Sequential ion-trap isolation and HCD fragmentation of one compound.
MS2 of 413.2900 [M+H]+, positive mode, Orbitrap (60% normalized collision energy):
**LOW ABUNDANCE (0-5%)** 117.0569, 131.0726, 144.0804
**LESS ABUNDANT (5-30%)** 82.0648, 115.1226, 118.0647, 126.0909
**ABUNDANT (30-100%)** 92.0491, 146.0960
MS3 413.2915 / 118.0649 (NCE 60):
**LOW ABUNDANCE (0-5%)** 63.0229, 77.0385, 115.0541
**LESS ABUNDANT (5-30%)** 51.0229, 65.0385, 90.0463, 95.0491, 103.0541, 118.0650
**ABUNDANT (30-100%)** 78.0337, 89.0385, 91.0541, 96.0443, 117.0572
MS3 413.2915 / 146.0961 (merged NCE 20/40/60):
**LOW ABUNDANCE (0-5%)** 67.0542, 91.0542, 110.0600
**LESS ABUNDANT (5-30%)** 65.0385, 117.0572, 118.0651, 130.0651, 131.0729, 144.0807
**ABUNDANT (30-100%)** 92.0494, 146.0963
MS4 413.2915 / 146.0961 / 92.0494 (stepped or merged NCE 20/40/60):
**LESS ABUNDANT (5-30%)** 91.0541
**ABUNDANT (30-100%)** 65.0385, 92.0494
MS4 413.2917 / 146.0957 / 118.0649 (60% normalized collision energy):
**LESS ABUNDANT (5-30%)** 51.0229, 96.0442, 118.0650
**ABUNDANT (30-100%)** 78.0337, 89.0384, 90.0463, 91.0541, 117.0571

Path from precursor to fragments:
C24H37N4O2+, minus C16H29N3O2 gives C8H8N+
C24H37N4O2+, minus C14H25N3O2 gives C10H12N+, minus C4H6 gives C6H6N+
C24H37N4O2+, minus C14H25N3O2 gives C10H12N+, minus C2H4 gives C8H8N+
- What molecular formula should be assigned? C24H36N4O2
- Structure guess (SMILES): CCN1CCN(C(=O)CC2CCN(C(=O)C3(c4cccnc4)CCCC3)CC2)CC1
